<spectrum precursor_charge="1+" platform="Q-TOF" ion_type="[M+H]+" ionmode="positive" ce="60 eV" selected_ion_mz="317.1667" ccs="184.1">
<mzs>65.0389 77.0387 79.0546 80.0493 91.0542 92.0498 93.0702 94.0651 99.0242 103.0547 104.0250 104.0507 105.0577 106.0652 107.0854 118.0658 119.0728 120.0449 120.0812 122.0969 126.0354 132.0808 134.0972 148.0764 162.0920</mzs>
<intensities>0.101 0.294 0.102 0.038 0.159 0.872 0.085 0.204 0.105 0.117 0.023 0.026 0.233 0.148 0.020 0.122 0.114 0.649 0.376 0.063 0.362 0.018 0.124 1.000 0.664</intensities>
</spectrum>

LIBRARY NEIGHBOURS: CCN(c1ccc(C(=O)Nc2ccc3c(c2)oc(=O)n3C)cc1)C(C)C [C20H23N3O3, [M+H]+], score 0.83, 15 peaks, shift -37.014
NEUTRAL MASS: 316.1587
CANDIDATE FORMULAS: C20H25ClO (+0.1 ppm), C18H21FN2O2 (+2.3 ppm), C17H26ClFO2 (-3.5 ppm), C12H26ClFN2O4 (+9.2 ppm), C15H22F6 (-10.0 ppm); 34 CHNOPSFCl formulas within 10 ppm
FORMULA: C18H21FN2O2
RDBE: 9
SMILES: CCCN(CC)c1ccc(C(=O)Nc2ccc(O)cc2F)cc1
